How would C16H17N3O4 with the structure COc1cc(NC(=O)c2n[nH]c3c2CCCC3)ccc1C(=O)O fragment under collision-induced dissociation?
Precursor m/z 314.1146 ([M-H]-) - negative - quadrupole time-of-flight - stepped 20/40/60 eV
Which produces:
Intense, >30% | 121.077 [C7H9N2-]; 270.125 [C15H16N3O2-]; 314.115 [C16H16N3O4-]
Moderate, 5-30% | 93.046 [C5H5N2-]; 107.038 [C6H5NO-]; 119.062 [C7H7N2-]; 122.061 [C7H8NO-]; 227.119; 238.099 [C14H12N3O-]; 254.094 [C14H12N3O2-]
Faint, <5% | 134.025 [C7H4NO2-]; 197.109; 271.108
Ion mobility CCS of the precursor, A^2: 178.6
